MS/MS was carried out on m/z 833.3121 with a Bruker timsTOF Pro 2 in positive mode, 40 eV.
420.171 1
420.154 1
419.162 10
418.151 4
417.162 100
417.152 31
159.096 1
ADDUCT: [2M+H]+
FORMULA: C20H24N4O4S
GROUPS: amide; sulfonamide; benzene ring; pyrrolidine; furan; imidazole
SMILES: CCn1c(CNC(=O)c2cc(S(=O)(=O)N3CCCC3)c(C)o2)nc2ccccc21
NAME: N-[(1-ethyl-1H-1,3-benzodiazol-2-yl)methyl]-5-methyl-4-(pyrrolidine-1-sulfonyl)furan-2-carboxamide
